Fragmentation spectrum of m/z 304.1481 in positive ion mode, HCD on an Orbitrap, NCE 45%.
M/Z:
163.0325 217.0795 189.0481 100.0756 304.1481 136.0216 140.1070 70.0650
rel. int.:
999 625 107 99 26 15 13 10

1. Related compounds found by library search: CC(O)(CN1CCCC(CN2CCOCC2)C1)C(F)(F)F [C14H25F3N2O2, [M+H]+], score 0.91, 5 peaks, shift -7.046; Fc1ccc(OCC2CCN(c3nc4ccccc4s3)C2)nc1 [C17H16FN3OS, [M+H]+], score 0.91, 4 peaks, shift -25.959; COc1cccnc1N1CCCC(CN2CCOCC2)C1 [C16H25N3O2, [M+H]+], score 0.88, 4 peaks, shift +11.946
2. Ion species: [M+H]+
3. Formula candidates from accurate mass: C8H23ClFN7S (0.0 ppm), C16H21N3OS (+1.0 ppm), C14H23FNO3P (+2.9 ppm), C14H26NO2PS (-4.5 ppm), C21H18FN (-5.0 ppm); 13 CHNOPSFCl formulas within 5 ppm
4. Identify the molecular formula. C16H21N3OS
5. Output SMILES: c12ccccc1nc(N1CCC(N3CCC(O)C3)CC1)s2
